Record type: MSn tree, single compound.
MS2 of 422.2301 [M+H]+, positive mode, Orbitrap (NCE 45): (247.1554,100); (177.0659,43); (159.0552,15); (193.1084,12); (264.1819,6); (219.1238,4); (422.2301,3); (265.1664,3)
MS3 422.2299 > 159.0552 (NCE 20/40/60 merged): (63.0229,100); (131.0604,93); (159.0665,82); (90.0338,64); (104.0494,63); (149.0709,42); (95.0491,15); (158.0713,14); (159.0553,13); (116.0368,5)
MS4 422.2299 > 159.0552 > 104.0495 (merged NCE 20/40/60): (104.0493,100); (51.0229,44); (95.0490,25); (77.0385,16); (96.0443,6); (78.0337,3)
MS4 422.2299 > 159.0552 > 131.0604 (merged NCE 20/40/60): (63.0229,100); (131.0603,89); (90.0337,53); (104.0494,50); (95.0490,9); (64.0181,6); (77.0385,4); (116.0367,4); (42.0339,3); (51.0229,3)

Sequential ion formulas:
C22H28N7O2+ -(C13H21N5O)-> C9H7N2O+ -(C2HNO)-> C7H6N+
C22H28N7O2+ -(C13H21N5O)-> C9H7N2O+ -(CO)-> C8H7N2+
MolecularFormula: C22H27N7O2
Give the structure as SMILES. Cc1nc2c(C(=O)NC3CCCN(c4cc(N5CCOCC5)ncn4)C3)cccc2[nH]1
